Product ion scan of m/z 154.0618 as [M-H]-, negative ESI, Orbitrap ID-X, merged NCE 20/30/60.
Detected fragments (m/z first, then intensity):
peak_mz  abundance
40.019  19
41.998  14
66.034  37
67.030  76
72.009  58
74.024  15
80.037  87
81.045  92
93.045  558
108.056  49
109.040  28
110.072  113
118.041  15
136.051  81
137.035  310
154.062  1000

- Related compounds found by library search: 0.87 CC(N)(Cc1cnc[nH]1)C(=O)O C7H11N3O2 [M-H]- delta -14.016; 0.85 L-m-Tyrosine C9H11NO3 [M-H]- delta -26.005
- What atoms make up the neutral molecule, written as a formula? C6H9N3O2
- Major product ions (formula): 137.035 C6H5N2O2-; 110.072 C5H8N3-; 93.045 C5H5N2-
- Chemical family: Amino acids, peptides, and analogues
- What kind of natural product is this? Amino acids and Peptides > Small peptides > Aminoacids
- Resolved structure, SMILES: NC(Cc1cnc[nH]1)C(=O)O
- What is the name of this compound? L-histidine
- Found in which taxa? Caenorhabditis elegans, Phaseolus vulgaris and 14 more
